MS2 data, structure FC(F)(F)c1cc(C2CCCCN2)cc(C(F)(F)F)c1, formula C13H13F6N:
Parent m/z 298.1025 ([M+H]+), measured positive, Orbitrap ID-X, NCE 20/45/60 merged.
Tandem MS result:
{"productMz": [66.0149, 164.0433, 185.0574, 213.0324, 213.0886, 222.0339, 227.0293, 233.0387, 241.0638, 253.0449, 258.0902, 261.0698, 281.0762, 298.1024], "intensity": [4, 4, 5, 9, 16, 5, 11, 19, 3, 23, 3, 2, 4, 100], "ann": ["", "C10H6F2+", "C10H8F3+", "C11H5F4+", "C12H12F3+", "C9H5F5N+", "C9H5F6+", "C11H6F5+", "C13H9F4+", "C11H7F6+", "C13H12F4N+", "C13H10F5+", "C13H11F6+", "C13H14F6N+"]}
